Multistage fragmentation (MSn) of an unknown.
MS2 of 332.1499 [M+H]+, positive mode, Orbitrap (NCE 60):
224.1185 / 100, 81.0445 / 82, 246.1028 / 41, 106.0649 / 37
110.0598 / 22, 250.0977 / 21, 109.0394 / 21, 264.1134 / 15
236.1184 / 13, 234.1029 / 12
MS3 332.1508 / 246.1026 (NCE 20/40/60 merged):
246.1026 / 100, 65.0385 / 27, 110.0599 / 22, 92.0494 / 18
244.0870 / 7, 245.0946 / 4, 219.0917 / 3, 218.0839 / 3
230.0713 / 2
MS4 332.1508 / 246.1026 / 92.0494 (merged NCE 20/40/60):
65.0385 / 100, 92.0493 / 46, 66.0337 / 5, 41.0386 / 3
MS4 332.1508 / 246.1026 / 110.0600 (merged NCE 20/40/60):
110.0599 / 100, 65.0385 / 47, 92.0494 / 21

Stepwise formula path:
C19H18N5O+, minus C3H6N2O gives C16H12N3+, minus C10H6N2 gives C6H6N+
Which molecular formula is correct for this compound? C19H17N5O. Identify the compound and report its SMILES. Cc1cccn2cc(-c3ccccc3NC(=O)Cn3cccn3)nc12.
